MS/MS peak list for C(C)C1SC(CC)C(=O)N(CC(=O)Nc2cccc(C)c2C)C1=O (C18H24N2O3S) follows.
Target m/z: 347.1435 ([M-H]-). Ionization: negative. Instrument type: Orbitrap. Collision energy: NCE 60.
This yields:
[41.9979, 0.374]
[73.0109, 0.170]
[120.0808, 0.279]
[122.0237, 0.195]
[137.0470, 0.832]
[152.0704, 1.000]
[166.0859, 0.125]
[177.1019, 0.198]
